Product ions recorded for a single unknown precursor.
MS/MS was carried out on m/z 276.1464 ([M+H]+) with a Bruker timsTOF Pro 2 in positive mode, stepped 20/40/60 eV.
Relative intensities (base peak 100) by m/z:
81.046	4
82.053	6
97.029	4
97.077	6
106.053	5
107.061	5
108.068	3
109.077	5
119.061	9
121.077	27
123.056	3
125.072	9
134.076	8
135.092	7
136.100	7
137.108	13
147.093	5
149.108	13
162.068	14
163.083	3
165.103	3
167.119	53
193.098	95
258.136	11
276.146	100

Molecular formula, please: C13H17N5O2. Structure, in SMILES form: CCn1ccnc1C1OCCC1C(=O)Nc1cn[nH]c1.
